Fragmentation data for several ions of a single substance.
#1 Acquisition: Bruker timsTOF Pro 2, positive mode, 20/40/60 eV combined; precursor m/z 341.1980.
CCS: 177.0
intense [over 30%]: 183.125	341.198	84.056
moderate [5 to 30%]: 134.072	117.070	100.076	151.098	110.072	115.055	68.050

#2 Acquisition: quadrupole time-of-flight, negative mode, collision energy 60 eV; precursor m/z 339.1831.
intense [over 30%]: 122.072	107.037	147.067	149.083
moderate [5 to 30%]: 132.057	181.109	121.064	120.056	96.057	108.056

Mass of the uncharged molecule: 340.1907 from 341.1980 as [M+H]+, 340.1904 from 339.1831 as [M-H]-.
{"formula": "C19H24N4O2", "fragments": "from the [M+H]+ precursor, 183.125 C8H15N4O+, 134.072 C7H8N3+, 117.070 C9H9+, 100.076 C5H10NO+, 84.056 C3H6N3+", "smiles": "COC1CC(c2nc(C)n[nH]2)N(C(=O)CCC=Cc2ccccc2)C1"}
